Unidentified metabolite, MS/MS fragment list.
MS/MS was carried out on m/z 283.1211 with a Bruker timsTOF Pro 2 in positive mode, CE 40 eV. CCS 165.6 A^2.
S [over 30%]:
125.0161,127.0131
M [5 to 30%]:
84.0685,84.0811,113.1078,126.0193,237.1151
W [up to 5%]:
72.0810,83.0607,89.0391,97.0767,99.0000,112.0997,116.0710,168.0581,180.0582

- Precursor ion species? [M+H]+
- Give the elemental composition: C14H19ClN2O2
- Elucidated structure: CC(C(=O)O)N1CCN(Cc2cccc(Cl)c2)CC1
